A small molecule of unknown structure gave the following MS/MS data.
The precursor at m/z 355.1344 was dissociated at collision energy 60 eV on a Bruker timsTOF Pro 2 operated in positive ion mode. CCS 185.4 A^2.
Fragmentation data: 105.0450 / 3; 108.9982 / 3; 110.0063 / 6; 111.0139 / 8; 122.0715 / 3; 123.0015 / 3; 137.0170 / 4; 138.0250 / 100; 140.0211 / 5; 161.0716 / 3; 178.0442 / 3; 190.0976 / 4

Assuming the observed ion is [M+H]+, M is 355.1344 - 1.0073 = 354.1271 Da.
At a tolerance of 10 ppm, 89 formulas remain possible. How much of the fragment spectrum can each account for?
C14H19FN6O2S -0.8 ppm, 97%
C15H23N4O2PS -2.3 ppm, 97%
C17H18N6OS +2.4 ppm, 97%
Candidate C17H18N6OS preferred (+2.4 ppm, RDBE 12); candidates such as C14H19FN6O2S achieve the same coverage only with more heteroatom kinds.
Identify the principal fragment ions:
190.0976 C10H12N3O+, loss of C7H7N3S
161.0716 C9H9N2O+, loss of C8H10N4S
122.0715 C6H8N3+, loss of C11H11N3OS
The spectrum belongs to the C17H18N6OS compound Cn1cc(-c2csc(CNc3ccc(N4CCCC4=O)cn3)n2)cn1.
